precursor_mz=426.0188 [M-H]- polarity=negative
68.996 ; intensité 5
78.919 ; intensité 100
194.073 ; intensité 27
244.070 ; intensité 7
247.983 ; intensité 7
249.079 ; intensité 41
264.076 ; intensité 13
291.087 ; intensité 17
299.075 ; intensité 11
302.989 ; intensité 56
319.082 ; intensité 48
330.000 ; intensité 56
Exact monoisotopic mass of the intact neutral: 427.0256. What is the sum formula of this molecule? C16H13BrF3N5O. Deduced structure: N#CCNC(=O)c1nn2c(c1Br)NC(c1ccccc1)CC2C(F)(F)F. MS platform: Orbitrap ID-X. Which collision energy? NCE 30%.
